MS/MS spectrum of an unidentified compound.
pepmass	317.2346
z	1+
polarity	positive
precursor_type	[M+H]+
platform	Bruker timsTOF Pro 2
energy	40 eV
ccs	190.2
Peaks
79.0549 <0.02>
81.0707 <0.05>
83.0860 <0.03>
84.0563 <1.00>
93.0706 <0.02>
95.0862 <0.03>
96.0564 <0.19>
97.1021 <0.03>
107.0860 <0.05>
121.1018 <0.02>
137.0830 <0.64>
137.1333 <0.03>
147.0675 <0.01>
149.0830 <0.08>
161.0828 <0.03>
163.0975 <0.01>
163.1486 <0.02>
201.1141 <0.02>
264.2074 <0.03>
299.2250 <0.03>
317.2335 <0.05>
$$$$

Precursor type [M+H]+; M(neutral) = 317.2346 - 1.0073 = 316.2273 Da.
My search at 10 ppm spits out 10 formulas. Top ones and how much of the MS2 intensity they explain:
C15H29FN4O2 -0.4 ppm, 65%
C18H28N4O +3.2 ppm, 100%
C11H25FN10 +8.1 ppm, 92%
The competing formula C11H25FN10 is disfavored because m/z 299.2250, explained by C18H28N4O as C18H27N4+, is not a subformula ion of it.
C18H28N4O accounts for the largest share of fragment intensity and is selected (+3.2 ppm, RDBE 7).
Subformula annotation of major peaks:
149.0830 C7H9N4+, loss of C11H20O
137.0830 C6H9N4+, loss of C12H20O
107.0860 C8H11+, loss of C10H18N4O
96.0564 C4H6N3+, loss of C14H23NO
84.0563 C3H6N3+, loss of C15H23NO
Suggested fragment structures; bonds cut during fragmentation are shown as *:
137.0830 *Nc1ccn(CCC#N)n1
96.0564 *Cn1ccc(N*)n1
84.0563 *Nc1ccn(*)n1
The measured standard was 2-(4-tert-butylcyclohexyl)-N-[1-(2-cyanoethyl)-1H-pyrazol-3-yl]acetamide (C18H28N4O), SMILES CC(C)(C)C1CCC(CC(=O)Nc2ccn(CCC#N)n2)CC1.
Spatial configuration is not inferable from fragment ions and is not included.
